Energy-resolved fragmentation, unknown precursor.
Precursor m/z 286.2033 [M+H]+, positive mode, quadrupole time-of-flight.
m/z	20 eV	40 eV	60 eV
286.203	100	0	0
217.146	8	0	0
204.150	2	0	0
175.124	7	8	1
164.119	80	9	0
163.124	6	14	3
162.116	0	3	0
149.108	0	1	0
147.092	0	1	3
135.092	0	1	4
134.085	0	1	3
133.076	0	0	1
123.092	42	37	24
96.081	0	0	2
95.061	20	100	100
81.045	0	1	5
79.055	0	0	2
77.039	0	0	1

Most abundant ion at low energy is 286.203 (C16H24N5+); at high energy it is 95.061 (C5H7N2+).
Question: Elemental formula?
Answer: C16H23N5
Question: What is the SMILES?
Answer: C1CCC(c2nc3c([nH]2)CCCC3)N1Cc1ccnn1C
